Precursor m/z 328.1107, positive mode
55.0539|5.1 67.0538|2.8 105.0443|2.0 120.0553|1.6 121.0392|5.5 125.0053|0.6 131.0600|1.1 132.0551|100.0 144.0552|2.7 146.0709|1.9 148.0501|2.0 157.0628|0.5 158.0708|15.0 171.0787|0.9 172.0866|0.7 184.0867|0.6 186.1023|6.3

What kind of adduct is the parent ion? [M+H]+
Formulas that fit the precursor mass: C15H19FNO4P (-0.5 ppm), C17H17N3O2S (-2.2 ppm), C19H18ClNO2 (+2.5 ppm), C10H14FN9OS (+2.5 ppm), C12H20F2NO5P (-4.0 ppm); 29 CHNOPSFCl formulas within 5 ppm
Based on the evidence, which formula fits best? C17H17N3O2S
Assign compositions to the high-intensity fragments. 186.1023 C11H12N3+, 158.0708 C9H8N3+, 132.0551 C7H6N3+, 55.0539 C4H7+
Anyone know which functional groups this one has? sulfone; nitrile; benzene ring; pyridine; piperidine
Candidate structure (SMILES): N#Cc1cccc(N2CCC(S(=O)(=O)c3ccccc3)CC2)n1
MS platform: Orbitrap ID-X
Which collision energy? 60% (normalized)
